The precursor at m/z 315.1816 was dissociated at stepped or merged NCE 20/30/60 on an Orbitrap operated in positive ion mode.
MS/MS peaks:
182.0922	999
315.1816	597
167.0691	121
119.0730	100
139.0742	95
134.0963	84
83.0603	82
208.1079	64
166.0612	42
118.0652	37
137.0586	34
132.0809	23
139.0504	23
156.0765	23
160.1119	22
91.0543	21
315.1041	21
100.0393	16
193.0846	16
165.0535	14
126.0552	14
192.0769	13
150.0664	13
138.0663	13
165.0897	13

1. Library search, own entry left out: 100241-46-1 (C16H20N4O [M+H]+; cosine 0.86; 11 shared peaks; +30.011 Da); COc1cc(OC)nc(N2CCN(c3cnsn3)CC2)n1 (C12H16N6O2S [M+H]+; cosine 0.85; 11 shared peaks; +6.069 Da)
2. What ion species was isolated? [M+H]+
3. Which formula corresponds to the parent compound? C17H22N4O2
4. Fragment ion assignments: 182.0922 C8H12N3O2+, 167.0691 C7H9N3O2+, 139.0742 C6H9N3O+, 134.0963 C9H12N+, 119.0730 C8H9N+
5. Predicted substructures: methoxy, aniline nitrogen, benzene ring, piperazine, pyrimidine
6. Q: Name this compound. 4,6-dimethoxy-2-[4-(3-methylphenyl)piperazin-1-yl]pyrimidine
7. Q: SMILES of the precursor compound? COc1cc(OC)nc(N2CCN(c3cccc(C)c3)CC2)n1
